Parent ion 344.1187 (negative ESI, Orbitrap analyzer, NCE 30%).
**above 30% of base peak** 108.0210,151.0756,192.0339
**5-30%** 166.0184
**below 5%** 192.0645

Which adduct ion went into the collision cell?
[M-H]-
Provide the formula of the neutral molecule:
C16H19N5O2S
Structural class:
Imidazopyrimidines / Purines and purine derivatives
Deduced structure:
CCCOc1ccc(OCCSc2nc3ncnc(N)c3[nH]2)cc1
Compound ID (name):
8-{[2-(4-propoxyphenoxy)ethyl]sulfanyl}-9H-purin-6-amine
